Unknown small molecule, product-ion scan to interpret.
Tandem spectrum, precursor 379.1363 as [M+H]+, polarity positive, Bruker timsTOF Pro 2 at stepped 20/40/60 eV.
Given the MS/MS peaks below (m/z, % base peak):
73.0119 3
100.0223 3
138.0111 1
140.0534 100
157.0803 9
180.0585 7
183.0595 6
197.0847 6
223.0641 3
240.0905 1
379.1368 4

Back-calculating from [M+H]+, 379.1363 - 1.0073 yields a neutral mass of 378.1290 Da.
129 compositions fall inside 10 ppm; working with C18H23ClN4OS (+2.4 ppm; RDBE 9).
Main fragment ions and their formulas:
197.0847 C10H14ClN2+, loss of C8H10N2OS
183.0595 C8H11N2OS+, loss of C10H13ClN2
180.0585 C8H10N3S+, loss of C10H14ClNO
157.0803 C7H13N2S+, loss of C11H11ClN2O
140.0534 C7H10NS+, loss of C11H14ClN3O
Substructures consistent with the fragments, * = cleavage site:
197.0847 *NC1CCN(c2cccc(Cl)c2)C1
183.0595 *C(=O)NC(C)(C)c1ncc(C)s1
157.0803 *NC(C)(C)c1ncc(C)s1
140.0534 *C(C)(C)c1ncc(C)s1
Structure: C(=O)(NC1CCN(c2cccc(Cl)c2)C1)NC(C)(C)c1ncc(C)s1 (C18H23ClN4OS).
